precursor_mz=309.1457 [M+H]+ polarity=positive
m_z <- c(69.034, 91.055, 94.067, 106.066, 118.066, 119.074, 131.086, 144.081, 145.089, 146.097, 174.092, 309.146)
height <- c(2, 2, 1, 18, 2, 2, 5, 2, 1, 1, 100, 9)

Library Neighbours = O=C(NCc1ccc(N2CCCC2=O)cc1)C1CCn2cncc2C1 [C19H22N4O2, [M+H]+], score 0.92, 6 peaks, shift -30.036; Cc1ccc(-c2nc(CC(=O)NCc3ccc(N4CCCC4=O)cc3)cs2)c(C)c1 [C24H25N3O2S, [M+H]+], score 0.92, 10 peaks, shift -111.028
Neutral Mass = 308.1386
Formula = C16H16N6O
Fragments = 174.092 C11H12NO+, 131.086 C10H11+, 106.066 C7H8N+
Smiles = O=C1CCCN1c1ccc(CNc2ncnc3[nH]ncc23)cc1
Instrument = Bruker timsTOF Pro 2
Collision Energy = stepped 20/40/60 eV
Ccs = 168.8
